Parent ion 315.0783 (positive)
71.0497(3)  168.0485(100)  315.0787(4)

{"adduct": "[M+H]+", "formula": "C14H13F3N2OS", "precursor_ion": "C14H14F3N2OS+", "smiles": "Fc1cc(F)c(NCc2csc(C3CCCO3)n2)cc1F", "instrument": "Bruker timsTOF Pro 2", "collision_energy": "20 eV", "ccs": "165.7"}
